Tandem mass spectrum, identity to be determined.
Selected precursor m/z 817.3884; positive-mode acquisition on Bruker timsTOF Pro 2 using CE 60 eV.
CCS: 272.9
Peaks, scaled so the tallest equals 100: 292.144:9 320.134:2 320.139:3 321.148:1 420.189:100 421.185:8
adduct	[2M+Na]+
fragments	420.189 C22H27N3NaO4+, 320.139 C19H18N3O2+, 292.144 C18H18N3O+
formula	C22H27N3O4
rdbe	11
groups	amide; alcohol; benzene ring; pyrrolidine
smiles	O=C(N1CC2CCCC2(c2nc(Cc3ccccc3)no2)C1)C1(O)CCOCC1
